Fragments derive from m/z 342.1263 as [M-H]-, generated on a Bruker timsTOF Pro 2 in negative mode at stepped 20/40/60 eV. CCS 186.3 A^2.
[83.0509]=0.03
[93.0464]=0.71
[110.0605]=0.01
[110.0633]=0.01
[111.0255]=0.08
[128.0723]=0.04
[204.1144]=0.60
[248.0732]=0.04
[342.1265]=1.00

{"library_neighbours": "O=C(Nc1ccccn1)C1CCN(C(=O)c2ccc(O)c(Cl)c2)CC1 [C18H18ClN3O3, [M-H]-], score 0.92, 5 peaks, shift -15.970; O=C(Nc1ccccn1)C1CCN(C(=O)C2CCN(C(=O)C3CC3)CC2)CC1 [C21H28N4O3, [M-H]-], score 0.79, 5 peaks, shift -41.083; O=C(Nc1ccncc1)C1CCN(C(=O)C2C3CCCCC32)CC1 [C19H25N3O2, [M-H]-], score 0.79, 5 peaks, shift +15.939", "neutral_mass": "343.1332", "candidate_formulas": "C10H20ClF2N7O2 (+0.2 ppm), C11H18FN9OS (-1.0 ppm), C18H18FN3O3 (+1.0 ppm); 57 CHNOPSFCl formulas within 10 ppm", "formula": "C18H18FN3O3", "smiles": "O=C(Nc1ccccn1)C1CCCN(C(=O)c2ccc(O)c(F)c2)C1"}
